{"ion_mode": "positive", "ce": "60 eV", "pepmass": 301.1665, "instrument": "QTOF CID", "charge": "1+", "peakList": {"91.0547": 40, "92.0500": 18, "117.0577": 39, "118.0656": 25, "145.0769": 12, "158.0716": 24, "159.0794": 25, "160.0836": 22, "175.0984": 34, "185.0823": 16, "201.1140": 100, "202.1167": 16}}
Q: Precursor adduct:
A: [M+H]+
Q: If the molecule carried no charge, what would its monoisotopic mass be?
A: 300.1586
Q: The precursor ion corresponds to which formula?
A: C16H21N4O2+
Q: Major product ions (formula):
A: 201.1140 C11H13N4+; 175.0984 C9H11N4+; 118.0656 C8H8N+; 117.0577 C8H7N+; 91.0547 C7H7+
Q: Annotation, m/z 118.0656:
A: C8H8N+
Q: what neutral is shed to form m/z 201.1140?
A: C5H8O2
Q: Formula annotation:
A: C16H20N4O2
Q: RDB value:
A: 9
Q: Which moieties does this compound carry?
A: amide, benzene ring
Q: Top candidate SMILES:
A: CC(OCC1CC1)C(=O)Nc1cccc(-c2nncn2C)c1
